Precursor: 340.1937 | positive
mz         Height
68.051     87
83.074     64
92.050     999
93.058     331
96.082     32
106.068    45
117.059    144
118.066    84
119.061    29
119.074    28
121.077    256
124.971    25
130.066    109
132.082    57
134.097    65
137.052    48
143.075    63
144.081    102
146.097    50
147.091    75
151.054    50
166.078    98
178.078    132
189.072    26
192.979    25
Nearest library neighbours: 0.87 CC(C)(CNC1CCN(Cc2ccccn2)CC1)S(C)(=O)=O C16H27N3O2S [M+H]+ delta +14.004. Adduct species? [M+H]+. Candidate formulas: C19H22FN5 (+1.5 ppm), C14H28F2N3O2P (-6.8 ppm), C11H23F2N7O3 (+10.0 ppm); 30 CHNOPSFCl formulas within 10 ppm. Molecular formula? C19H22FN5. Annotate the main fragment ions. 178.078 C9H9FN3+, 166.078 C8H9FN3+, 144.081 C10H10N+, 130.066 C9H8N+, 121.077 C7H9N2+, 118.066 C8H8N+, 92.050 C6H6N+, 68.051 C4H6N+. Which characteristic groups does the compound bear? tertiary amine, benzene ring, pyridine, piperidine, imidazole, aryl fluoride. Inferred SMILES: Cn1c(NC2CCN(Cc3ccccn3)CC2)nc2c(F)cccc21. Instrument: Bruker timsTOF Pro 2. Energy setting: 60 eV. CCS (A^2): 251.2.
